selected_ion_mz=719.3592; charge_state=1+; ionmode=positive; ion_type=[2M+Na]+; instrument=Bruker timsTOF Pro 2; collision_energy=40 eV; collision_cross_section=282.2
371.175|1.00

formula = C19H25FN2O3
